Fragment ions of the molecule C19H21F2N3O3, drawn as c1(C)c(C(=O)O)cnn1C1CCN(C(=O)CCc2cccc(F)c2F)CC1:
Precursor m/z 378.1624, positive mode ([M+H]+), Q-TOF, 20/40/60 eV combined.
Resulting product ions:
84.0815 33.7; 101.0393 4.9; 121.0459 3.8; 127.0363 2.6; 141.0521 28.5; 210.1247 26.2; 252.1205 22.8; 360.1527 8.2; 378.1626 100.0
Collision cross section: 179.2
